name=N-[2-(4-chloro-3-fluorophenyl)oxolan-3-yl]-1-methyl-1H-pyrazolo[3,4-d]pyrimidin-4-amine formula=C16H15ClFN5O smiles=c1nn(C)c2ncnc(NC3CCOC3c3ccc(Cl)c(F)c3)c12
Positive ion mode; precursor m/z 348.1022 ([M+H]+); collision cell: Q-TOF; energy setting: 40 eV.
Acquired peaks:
[133.0500]=13, [134.0540]=13, [143.0065]=100, [146.0534]=22, [150.0784]=36, [156.9859]=14, [162.0744]=6, [169.0229]=6, [171.0019]=9, [181.0220]=12, [199.0338]=8, [242.0967]=6, [250.0547]=5, [277.0653]=18, [280.0988]=4, [294.1155]=14, [315.0688]=23, [318.0930]=22, [330.0920]=25, [348.1024]=11
